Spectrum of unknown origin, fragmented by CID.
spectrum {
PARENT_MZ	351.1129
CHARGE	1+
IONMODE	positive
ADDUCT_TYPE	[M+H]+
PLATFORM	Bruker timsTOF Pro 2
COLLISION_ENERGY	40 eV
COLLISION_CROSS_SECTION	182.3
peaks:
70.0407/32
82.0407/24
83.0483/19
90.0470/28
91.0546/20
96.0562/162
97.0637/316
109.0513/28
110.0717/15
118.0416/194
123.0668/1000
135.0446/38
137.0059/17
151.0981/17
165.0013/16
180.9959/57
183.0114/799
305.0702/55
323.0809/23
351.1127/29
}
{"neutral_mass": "350.1049", "precursor_ion": "C15H19N4O4S+", "fragments": "305.0702 C13H13N4O3S+, 183.0114 C8H7O3S+, 180.9959 C8H5O3S+, 135.0446 C8H7O2+, 123.0668 C5H7N4+, 96.0562 C4H6N3+, 70.0407 C2H4N3+", "neutral_losses": "C2H6O (ethanol) to 305.0702", "formula": "C15H18N4O4S", "rdbe": "9", "groups": "ester; sulfonamide; benzene ring", "smiles": "CCOC(=O)c1ccc(C)c(S(=O)(=O)N2CCn3cnnc3C2)c1"}
